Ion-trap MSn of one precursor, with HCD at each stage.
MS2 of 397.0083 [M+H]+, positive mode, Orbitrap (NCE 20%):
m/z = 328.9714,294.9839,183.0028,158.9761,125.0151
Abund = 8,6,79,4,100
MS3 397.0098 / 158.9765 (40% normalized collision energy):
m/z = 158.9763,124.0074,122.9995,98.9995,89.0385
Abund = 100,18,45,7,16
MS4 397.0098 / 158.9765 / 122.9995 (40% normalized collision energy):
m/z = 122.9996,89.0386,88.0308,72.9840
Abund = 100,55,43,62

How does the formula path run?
C18H16Cl3N2S+, minus C11H11ClN2S gives C7H5Cl2+, minus ClH gives C7H4Cl+
Proposed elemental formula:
C18H15Cl3N2S
Which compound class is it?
Halobenzenes
Translate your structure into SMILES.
Clc1ccc(CSC(Cn2ccnc2)c2ccc(Cl)cc2Cl)cc1
